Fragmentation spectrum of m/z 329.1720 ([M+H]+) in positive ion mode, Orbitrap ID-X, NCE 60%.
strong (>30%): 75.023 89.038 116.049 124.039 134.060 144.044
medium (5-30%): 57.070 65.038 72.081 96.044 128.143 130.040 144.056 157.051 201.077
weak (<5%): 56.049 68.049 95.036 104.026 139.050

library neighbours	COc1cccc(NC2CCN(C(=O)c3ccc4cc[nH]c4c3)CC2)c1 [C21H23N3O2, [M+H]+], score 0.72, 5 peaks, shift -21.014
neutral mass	328.1648
formula	C16H20N6O2
fragments	157.051 C8H5N4+; 144.044 C9H6NO+; 134.060 C8H8NO+; 124.039 C6H6NO2+; 116.049 C8H6N+; 96.044 C5H6NO+; 89.038 C7H5+; 75.023 C6H3+
smiles	CCNC(=O)N1CCN(C(=O)c2cccc(-n3ccnn3)c2)CC1
